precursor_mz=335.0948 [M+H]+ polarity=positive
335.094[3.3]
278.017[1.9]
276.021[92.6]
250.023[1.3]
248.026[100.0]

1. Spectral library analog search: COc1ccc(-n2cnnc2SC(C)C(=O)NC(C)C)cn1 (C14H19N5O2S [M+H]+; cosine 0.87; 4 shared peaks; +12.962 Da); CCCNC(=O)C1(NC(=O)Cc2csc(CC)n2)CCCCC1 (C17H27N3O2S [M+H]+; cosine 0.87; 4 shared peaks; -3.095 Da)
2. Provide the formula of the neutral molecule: C12H19ClN4O3S
3. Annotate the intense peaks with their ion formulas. 276.021 C9H11ClN3O3S+, 248.026 C8H11ClN3O2S+
4. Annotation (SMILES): CCCNC(=O)CNS(=O)(=O)c1cnc(NCC)c(Cl)c1
5. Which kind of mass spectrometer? Bruker timsTOF Pro 2
6. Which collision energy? 20 eV
7. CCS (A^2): 181.5
